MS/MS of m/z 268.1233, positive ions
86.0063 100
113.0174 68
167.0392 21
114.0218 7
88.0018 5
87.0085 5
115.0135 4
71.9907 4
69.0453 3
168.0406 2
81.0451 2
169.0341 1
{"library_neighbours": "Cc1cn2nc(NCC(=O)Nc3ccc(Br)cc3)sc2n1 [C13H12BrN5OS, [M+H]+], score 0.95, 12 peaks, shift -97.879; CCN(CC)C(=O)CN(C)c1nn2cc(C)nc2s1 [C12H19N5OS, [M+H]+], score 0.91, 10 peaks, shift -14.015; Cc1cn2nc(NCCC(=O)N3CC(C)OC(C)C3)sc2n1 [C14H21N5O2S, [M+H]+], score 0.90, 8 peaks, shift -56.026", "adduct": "[M+H]+", "formula": "C11H17N5OS", "fragments": "167.0392 C6H7N4S+", "rdbe": "6", "groups": "amide, imidazole", "smiles": "N(C(=O)CNc1nn2cc(C)nc2s1)C(C)(C)C", "instrument": "Bruker timsTOF Pro 2", "collision_energy": "60 eV", "ccs": "169.2"}
